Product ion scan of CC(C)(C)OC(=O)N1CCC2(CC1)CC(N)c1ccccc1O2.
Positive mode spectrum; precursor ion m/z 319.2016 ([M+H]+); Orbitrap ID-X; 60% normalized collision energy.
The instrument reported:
• (42.0339 31)
• (56.0495 68)
• (57.0699 100)
• (96.0808 19)
• (107.0491 59)
• (145.0649 35)
• (173.0964 58)
• (185.0964 33)
